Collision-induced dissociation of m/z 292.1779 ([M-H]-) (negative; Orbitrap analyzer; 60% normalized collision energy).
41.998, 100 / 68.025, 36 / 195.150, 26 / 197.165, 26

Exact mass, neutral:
293.1852
Formula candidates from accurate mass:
C14H23N5O2 (0.0 ppm), C14H31NOS2 (+1.6 ppm), C9H24ClN9 (+2.9 ppm), C11H24FN5O3 (-3.9 ppm), C13H27NO6 (+4.6 ppm)
Which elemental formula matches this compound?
C14H23N5O2
Label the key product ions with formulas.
197.165 C11H21N2O-; 195.150 C11H19N2O-; 68.025 C2H2N3-; 41.998 CNO-
Single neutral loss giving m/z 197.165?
C3HN3O
What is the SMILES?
CC(C)C(C)NC(=O)C1CCN(C(=O)c2cn[nH]n2)CC1
